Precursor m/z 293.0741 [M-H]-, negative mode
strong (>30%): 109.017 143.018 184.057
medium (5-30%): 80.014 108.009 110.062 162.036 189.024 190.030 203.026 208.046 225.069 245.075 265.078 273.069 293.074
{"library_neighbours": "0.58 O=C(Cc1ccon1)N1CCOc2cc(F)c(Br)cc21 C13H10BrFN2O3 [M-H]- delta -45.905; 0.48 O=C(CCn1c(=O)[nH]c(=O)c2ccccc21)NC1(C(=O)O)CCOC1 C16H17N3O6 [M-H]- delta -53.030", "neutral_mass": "294.0816", "candidate_formulas": "C14H12F2N2O3 (-0.8 ppm), C10H11FN8S (+0.8 ppm), C6H14ClF3N6O2 (-1.7 ppm), C9H15F5N2OS (-3.9 ppm), C14H15ClF4 (+5.2 ppm); 47 CHNOPSFCl formulas within 10 ppm", "formula": "C14H12F2N2O3", "neutral_losses": "FH (hydrogen fluoride) to 273.069", "smiles": "CC1CN(C(=O)Cc2ccon2)c2cc(F)c(F)cc2O1", "instrument": "Bruker timsTOF Pro 2", "collision_energy": "stepped 20/40/60 eV", "ccs": "170.0"}
